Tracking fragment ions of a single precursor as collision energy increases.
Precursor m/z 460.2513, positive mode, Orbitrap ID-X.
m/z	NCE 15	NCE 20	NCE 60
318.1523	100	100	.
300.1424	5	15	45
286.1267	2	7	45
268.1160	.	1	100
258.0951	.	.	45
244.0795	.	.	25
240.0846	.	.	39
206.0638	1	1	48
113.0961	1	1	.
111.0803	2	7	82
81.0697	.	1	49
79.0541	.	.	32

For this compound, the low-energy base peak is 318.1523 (C18H24NO2S+) and the high-energy base peak is 268.1160 (C17H18NS+).
ADDUCT: [M+H]+
FRAGMENTS: 318.1523 C18H24NO2S+; 300.1424 C18H22NOS+; 286.1267 C17H20NOS+; 268.1160 C17H18NS+; 258.0951 C15H16NOS+; 244.0795 C14H14NOS+; 206.0638 C11H12NOS+; 111.0803 C7H11O+
FORMULA: C26H37NO4S
SMILES: COC1CCC(N(C(=O)C2CCC(C)CC2)c2cc(C3=CCCCC3)sc2C(=O)O)CC1
